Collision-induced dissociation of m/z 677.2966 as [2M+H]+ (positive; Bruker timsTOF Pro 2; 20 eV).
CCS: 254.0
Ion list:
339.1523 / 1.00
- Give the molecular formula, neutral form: C17H20F2N2O3
- Composition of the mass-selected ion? C34H41F4N4O6+
